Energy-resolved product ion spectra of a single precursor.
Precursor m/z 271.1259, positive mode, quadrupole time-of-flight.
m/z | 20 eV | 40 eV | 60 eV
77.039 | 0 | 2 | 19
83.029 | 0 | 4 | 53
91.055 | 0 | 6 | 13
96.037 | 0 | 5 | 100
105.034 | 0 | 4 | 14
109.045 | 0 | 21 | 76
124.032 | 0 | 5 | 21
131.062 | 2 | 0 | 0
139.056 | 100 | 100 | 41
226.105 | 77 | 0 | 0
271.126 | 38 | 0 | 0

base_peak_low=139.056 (C8H8FO+); base_peak_high=96.037 (C6H5F+)
Question: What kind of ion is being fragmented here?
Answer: [M+H]+
Question: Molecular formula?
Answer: C13H16F2N2O2
Question: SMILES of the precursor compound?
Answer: COc1cccc(CN2CC(F)CC2C(N)=O)c1F
